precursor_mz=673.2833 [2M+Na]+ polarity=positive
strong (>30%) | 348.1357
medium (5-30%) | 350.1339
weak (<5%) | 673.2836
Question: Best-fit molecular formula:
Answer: C15H23N3O3S
Question: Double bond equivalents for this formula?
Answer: 6
Question: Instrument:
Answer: Bruker timsTOF Pro 2
Question: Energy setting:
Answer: 20 eV
Question: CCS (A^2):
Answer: 250.4
